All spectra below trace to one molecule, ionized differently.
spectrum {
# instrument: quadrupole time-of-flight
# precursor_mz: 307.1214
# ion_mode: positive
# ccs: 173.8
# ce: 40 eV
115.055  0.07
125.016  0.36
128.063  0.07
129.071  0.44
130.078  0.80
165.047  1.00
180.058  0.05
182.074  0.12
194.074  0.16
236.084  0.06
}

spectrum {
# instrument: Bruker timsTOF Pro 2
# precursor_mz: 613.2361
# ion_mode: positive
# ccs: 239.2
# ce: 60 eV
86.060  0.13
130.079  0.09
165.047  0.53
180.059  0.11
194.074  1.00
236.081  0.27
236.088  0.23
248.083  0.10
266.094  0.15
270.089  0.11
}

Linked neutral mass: 306.1141 from 307.1214 as [M+H]+, 306.1144 from 613.2361 as [2M+H]+
1. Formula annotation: C16H19ClN2O2
2. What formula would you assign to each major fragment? from the [2M+H]+ precursor, 248.083 C14H15ClNO+; 194.074 C11H13ClN+; 180.059 C10H11ClN+; 165.047 C10H10Cl+; 86.060 C4H8NO+
3. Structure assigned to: 1-{3-[2-(2-chlorophenyl)pyrrolidine-1-carbonyl]azetidin-1-yl}ethan-1-one
4. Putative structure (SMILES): CC(=O)N1CC(C(=O)N2CCCC2c2ccccc2Cl)C1
